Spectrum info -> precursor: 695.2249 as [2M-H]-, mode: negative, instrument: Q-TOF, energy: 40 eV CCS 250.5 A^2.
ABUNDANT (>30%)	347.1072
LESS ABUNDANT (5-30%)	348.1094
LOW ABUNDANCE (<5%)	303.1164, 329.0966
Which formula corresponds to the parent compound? C17H20N2O4S. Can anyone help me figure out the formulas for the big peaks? 347.1072 C17H19N2O4S-. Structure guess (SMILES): C1Sc2ccc(C(=O)N3CCCCC3CCC(=O)O)cc2NC1=O. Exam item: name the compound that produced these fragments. 3-[1-(3-oxo-3,4-dihydro-2H-1,4-benzothiazine-6-carbonyl)piperidin-2-yl]propanoic acid.
